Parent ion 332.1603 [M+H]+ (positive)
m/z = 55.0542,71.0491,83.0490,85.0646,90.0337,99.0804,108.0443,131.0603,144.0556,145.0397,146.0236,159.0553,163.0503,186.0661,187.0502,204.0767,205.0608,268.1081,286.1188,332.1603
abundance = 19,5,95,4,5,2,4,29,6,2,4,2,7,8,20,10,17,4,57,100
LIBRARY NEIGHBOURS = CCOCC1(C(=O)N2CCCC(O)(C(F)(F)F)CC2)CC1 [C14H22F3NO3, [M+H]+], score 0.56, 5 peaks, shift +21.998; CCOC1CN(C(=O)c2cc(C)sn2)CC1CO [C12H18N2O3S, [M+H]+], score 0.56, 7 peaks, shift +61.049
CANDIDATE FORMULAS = C17H21N3O4 (-0.6 ppm), C13H25F3NO3P (+1.8 ppm), C12H24F3N3O2S (-3.3 ppm), C18H17N7 (-4.6 ppm); 22 CHNOPSFCl formulas within 5 ppm
FORMULA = C17H21N3O4
SMILES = CCOC1COCCC1NC(=O)c1cccn2c(=O)cc(C)nc12
INSTRUMENT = Orbitrap ID-X, MSn scans merged into one pseudo-MS2
COLLISION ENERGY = merged NCE 20/30/40/60
